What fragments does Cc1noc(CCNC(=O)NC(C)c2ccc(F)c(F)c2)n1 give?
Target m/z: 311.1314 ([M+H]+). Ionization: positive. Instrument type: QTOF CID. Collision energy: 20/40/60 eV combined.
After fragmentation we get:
99.0558 521 C4H7N2O+
101.0391 262 C8H5+
111.0560 85
121.0454 125 C8H6F+
128.0824 393 C5H10N3O+
141.0516 999 C8H7F2+
154.0618 666 C6H8N3O2+
171.0882 163 C6H11N4O2+
Collision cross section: 169.5
